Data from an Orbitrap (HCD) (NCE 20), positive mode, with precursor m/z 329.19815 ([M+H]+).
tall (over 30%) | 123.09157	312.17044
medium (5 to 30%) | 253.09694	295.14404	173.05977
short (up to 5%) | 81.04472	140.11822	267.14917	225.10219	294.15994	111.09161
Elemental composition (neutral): C18H24N4O2. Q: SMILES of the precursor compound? COc1cccc2c1CCC2(N)C(=O)NCc1ccn(C(C)C)n1. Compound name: 1-amino-4-methoxy-N-{[1-(propan-2-yl)-1H-pyrazol-3-yl]methyl}-2,3-dihydro-1H-indene-1-carboxamide.
